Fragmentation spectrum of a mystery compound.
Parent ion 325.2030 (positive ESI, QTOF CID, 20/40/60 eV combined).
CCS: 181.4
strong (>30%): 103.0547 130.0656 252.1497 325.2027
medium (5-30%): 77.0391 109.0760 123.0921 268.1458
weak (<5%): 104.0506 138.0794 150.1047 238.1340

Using [M+H]+, the arithmetic 325.2030 - 1.0073 gives 324.1957 Da for M.
My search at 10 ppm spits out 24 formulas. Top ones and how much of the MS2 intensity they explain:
C16H25FN4O2 -1.3 ppm, 59%
C19H24N4O +2.2 ppm, 99%
C17H29N2O2P -2.9 ppm, 59%
C12H21FN10 +7.0 ppm, 91%
With C19H24N4O, the peak at m/z 138.0794 becomes C7H10N2O+; with C12H21FN10 it stays unassigned.
Preferred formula C19H24N4O -- +2.2 ppm, RDBE 10, strongest fragment support.
Observed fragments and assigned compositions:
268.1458 C16H18N3O+, loss of C3H7N
252.1497 C16H18N3+, loss of C3H7NO
130.0656 C9H8N+, loss of C10H17N3O
123.0921 C7H11N2+, loss of C12H14N2O
109.0760 C6H9N2+, loss of C13H16N2O
103.0547 C8H7+, loss of C11H18N4O
77.0391 C6H5+, loss of C13H20N4O; phenyl
Product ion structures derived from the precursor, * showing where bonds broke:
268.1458 *OCC(*)c1c(C)nn(Cc2ccc(C#N)c(C)c2)c1C
252.1497 *CC(*)c1c(C)nn(Cc2ccc(C#N)c(C)c2)c1C
130.0656 *Cc1ccc(C#N)c(C)c1
109.0760 *Cn1nc(C)c(*)c1C
Candidate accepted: C(c1ccc(C#N)c(C)c1)n1nc(C)c(C2COCCN2C)c1C, C19H24N4O.
Why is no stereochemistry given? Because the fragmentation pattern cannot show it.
